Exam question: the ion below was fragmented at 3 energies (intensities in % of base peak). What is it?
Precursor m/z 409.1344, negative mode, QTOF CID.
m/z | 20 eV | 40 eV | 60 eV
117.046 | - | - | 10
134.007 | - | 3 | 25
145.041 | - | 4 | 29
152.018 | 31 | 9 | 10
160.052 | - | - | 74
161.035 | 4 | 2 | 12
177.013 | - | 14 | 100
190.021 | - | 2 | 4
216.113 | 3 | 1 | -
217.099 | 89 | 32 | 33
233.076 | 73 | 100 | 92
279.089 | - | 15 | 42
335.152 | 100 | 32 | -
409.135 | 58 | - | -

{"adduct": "[M-H]-", "formula": "C21H22N4O3S", "smiles": "CC(C)Cn1c(SCC(=O)Nc2ccc(C(N)=O)cc2)nc2ccccc2c1=O"}
